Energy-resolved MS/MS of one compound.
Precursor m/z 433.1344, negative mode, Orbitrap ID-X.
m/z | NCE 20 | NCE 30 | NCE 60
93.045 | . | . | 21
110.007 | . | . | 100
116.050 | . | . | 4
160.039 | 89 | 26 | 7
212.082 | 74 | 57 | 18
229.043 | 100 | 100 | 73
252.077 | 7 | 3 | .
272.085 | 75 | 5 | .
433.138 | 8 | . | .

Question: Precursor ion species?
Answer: [M-H]-
Question: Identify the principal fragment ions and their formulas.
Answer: 272.085 C14H14N3OS-; 110.007 C5H4NS-; 93.045 C5H5N2-
Question: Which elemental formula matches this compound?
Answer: C23H22N4O3S
Question: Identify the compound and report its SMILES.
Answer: O=C(CNC(=O)c1ccccc1)NCCSc1ccc(C(=O)Nc2ccccc2)cn1
Question: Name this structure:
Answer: N-PHENYL-6-({2-[2-(PHENYLFORMAMIDO)ACETAMIDO]ETHYL}SULFANYL)PYRIDINE-3-CARBOXAMIDE
